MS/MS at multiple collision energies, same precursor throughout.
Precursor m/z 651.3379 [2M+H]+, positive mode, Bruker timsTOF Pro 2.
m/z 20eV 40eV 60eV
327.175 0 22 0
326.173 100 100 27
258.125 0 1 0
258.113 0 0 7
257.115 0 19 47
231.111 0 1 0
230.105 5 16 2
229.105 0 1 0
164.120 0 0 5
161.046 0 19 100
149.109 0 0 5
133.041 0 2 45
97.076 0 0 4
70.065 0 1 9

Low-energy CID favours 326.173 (C16H20N7O+), whereas high-energy CID favours 161.046 (C7H5N4O+).
Q: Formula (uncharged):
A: C16H19N7O
Q: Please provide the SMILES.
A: Cc1n[nH]c(C)c1C1CCCN1C(=O)c1cnc2c(c1)nnn2C
Q: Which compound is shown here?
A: 3,5-dimethyl-4-(1-{3-methyl-3H-[1,2,3]triazolo[4,5-b]pyridine-6-carbonyl}pyrrolidin-2-yl)-1H-pyrazole
